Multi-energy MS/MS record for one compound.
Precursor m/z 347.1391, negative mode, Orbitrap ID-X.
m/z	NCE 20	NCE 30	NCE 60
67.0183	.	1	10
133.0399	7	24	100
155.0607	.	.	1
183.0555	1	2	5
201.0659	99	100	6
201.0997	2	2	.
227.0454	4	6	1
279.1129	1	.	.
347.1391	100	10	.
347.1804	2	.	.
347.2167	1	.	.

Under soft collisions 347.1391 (C21H19N2O3-) leads; under hard collisions 133.0399 (C7H5N2O-) leads.
Q: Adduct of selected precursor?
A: [M-H]-
Q: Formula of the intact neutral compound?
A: C21H20N2O3
Q: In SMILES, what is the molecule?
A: CCC(C(=O)Nc1ccccc1NC(=O)c1ccco1)c1ccccc1
